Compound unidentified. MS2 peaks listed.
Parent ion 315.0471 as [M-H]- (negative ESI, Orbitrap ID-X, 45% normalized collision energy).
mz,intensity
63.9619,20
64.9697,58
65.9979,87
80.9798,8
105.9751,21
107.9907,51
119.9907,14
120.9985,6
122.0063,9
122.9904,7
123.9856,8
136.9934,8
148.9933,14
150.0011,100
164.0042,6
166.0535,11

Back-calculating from [M-H]-, 315.0471 + 1.0073 yields a neutral mass of 316.0544 Da.
Entry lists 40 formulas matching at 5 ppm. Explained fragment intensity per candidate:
C13H9FN6OS +0.4 ppm, 82%
C12H16N2O4S2 -2.4 ppm, 100%
C10H10F2N6O2S -3.2 ppm, 100%
C12H13FN2O5S +4.6 ppm, 100%
C11H14FN4O2PS -4.9 ppm, 100%
Equal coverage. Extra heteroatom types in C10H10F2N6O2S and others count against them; C12H16N2O4S2 stands (-2.4 ppm, RDBE 6).
Explaining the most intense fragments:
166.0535 C5H12NO3S-, loss of C7H3NOS
150.0011 C7H4NOS-, loss of C5H11NO3S
148.9933 C7H3NOS-, loss of C5H12NO3S
122.0063 C6H4NS-, loss of C6H11NO4S
119.9907 C6H2NS-, loss of C6H13NO4S
80.9798 C4HS-, loss of C8H14N2O4S
65.9979 C3NO-, loss of C9H15NO3S2
64.9697 HO2S-, loss of C12H14N2O2S
63.9619 O2S-, loss of C12H15N2O2S
Each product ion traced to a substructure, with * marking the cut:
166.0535 *S(=O)(=O)NCCCOCC
150.0011 *c1cc(-c2ccno2)cs1
148.9933 *c1cc(-c2ccno2)cs1
80.9798 *c1csc(*)c1
Taken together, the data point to N-(3-ethoxypropyl)-4-(1,2-oxazol-5-yl)thiophene-2-sulfonamide (C12H16N2O4S2; CCOCCCNS(=O)(=O)c1cc(-c2ccno2)cs1).
